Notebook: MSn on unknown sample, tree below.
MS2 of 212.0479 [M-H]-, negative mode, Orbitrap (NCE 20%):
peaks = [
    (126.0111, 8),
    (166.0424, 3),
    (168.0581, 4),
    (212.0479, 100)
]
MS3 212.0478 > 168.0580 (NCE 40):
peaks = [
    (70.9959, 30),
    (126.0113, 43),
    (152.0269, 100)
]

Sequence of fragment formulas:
C10H11ClNO2- -(CO2)-> C9H11ClN-
Proposed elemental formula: C10H12ClNO2. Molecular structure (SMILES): CC(C)(Nc1ccc(Cl)cc1)C(=O)O.
